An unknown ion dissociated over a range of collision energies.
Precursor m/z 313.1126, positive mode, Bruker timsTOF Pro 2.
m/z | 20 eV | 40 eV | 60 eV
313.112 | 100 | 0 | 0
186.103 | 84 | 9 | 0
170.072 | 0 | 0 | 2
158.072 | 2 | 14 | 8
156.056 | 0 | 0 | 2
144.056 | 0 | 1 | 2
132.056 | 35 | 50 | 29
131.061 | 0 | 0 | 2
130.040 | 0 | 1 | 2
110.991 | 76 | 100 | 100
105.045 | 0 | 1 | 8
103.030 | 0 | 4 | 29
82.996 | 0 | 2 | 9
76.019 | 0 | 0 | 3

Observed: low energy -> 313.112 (C16H17N4OS+) base peak; high energy -> 110.991 (C5H3OS+) base peak.
Adduct	[M+H]+
Formula	C16H16N4OS
Smiles	N#Cc1ccc(N2CCC(NC(=O)c3cccs3)CC2)nc1
